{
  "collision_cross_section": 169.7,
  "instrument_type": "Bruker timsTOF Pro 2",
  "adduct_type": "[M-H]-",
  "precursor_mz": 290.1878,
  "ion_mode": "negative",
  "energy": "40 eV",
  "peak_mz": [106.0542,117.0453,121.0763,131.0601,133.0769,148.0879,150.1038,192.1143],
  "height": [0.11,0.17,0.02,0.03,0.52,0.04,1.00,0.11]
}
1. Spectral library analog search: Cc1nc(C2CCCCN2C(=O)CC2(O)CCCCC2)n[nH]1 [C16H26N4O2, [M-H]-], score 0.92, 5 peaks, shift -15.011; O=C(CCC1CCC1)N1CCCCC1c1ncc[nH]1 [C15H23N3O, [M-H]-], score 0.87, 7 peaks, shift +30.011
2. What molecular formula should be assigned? C16H25N3O2
3. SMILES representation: O=C(CC1(O)CCCCC1)N1CCCCC1c1ncc[nH]1
